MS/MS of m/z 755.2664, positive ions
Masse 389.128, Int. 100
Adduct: [2M+Na]+
Formula: C21H19FN2O3
Rdbe: 13
Instrument: Bruker timsTOF Pro 2
Collision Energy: 40 eV
Ccs: 275.7
